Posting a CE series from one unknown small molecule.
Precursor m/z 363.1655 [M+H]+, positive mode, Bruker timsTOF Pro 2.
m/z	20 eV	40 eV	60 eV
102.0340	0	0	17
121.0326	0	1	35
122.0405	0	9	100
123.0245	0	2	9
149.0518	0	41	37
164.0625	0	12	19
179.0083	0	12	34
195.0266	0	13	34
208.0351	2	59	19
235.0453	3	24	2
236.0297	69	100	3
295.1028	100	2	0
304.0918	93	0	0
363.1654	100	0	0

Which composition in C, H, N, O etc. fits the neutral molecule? C18H23FN4OS. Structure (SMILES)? CC(C)NC(=O)CSc1nnc(-c2ccccc2F)n1C1CCCC1.
